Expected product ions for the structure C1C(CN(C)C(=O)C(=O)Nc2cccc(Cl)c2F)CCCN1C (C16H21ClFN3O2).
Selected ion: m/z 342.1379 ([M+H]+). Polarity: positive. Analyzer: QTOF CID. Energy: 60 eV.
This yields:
<mz_values>70.0654 77.0389 79.0545 81.0703 82.0653 84.0811 94.0655 95.0728 97.0888 98.0965 110.0967 112.1123 116.9904 144.0014</mz_values>
<intensity_values>6 4 8 5 9 13 19 19 5 9 100 25 15 31</intensity_values>
Ion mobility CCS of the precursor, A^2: 180.1
